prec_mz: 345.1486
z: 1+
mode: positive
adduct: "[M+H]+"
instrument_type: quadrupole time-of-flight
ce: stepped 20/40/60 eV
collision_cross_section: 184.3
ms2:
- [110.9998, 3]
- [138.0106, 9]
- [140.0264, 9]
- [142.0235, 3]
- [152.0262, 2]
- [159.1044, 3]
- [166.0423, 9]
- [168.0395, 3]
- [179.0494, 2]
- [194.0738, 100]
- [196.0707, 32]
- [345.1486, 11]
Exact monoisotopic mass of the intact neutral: 344.1404. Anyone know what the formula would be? C18H21ClN4O. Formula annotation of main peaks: 194.0738 C11H13ClN+; 166.0423 C9H9ClN+; 140.0264 C7H7ClN+; 138.0106 C7H5ClN+; 110.9998 C6H4Cl+. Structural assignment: Cc1cnc(C(=O)N(C)C2CCN(c3ccc(Cl)cc3)CC2)cn1.
